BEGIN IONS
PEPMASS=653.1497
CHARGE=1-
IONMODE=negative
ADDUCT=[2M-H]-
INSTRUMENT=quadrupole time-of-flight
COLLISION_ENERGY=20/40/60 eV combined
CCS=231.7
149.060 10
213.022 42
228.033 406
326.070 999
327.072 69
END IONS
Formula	C14H17NO6S
Fragments	326.070 C14H16NO6S-, 228.033 C9H10NO4S-, 213.022 C9H9O4S-
Smiles	O=C(O)C1CC(NS(=O)(=O)c2ccc3c(c2)OCCCO3)C1
Name	(1r,3r)-3-(3,4-dihydro-2H-1,5-benzodioxepine-7-sulfonamido)cyclobutane-1-carboxylic acid
